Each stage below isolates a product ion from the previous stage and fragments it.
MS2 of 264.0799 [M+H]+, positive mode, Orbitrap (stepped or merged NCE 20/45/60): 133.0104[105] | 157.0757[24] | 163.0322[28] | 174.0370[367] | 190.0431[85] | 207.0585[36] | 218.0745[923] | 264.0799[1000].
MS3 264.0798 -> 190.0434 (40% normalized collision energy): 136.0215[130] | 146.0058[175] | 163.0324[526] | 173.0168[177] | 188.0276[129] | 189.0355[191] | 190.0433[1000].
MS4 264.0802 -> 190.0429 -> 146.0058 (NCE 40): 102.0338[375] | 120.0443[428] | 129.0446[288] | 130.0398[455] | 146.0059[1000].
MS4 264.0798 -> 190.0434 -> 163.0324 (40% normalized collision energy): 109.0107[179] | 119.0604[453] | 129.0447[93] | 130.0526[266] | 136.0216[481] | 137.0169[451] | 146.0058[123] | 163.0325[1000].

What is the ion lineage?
C12H14N3O2S+ -(C3H6O2)-> C9H8N3S+ -(CH4N2)-> C8H4NS+
C12H14N3O2S+ -(C3H6O2)-> C9H8N3S+ -(CHN)-> C8H7N2S+
What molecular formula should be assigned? C12H13N3O2S
2D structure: O=C(O)CNc1ncnc2sc3c(c12)CCCC3
